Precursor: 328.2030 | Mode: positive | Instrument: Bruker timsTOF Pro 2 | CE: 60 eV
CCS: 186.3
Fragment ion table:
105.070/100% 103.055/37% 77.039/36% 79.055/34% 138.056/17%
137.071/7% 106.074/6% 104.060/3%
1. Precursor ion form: [M+H]+
2. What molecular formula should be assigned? C19H25N3O2
3. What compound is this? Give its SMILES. CC(C)c1cc(C(=O)N2CCN(CCc3ccccc3)CC2)no1
